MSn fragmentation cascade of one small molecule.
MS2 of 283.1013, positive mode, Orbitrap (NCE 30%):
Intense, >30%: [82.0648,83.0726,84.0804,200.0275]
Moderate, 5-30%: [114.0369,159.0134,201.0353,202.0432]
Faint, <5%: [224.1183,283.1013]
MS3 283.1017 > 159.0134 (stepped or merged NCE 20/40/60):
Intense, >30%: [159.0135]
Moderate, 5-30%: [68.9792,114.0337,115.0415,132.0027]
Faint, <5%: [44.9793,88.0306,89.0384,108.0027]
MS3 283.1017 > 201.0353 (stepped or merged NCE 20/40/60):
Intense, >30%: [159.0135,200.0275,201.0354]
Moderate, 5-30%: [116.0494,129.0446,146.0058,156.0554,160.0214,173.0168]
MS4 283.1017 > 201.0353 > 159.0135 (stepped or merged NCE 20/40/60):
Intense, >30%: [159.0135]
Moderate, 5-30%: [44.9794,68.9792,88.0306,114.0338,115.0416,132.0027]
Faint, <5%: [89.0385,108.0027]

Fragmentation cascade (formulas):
C15H15N4S+ -(C6H10N3)-> C9H5NS+
C15H15N4S+ -(C5H8N)-> C10H7N3S+ -(CH2N2)-> C9H5NS+
Name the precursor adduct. [M+H]+. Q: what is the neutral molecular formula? C15H14N4S. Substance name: Remodelin. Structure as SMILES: N#Cc1ccc(-c2csc(NN=C3CCCC3)n2)cc1.
